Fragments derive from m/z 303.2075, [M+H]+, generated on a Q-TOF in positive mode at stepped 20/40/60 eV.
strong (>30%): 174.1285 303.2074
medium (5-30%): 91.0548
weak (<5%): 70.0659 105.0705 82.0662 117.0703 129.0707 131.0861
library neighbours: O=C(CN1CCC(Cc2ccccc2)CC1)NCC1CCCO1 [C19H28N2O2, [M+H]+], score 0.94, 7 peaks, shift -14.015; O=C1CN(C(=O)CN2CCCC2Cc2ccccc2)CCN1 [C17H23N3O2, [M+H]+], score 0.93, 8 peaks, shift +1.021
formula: C18H26N2O2
fragments: 174.1285 C12H16N+, 91.0548 C7H7+
smiles: O=C(CCN1CCCC1Cc1ccccc1)N1CCOCC1
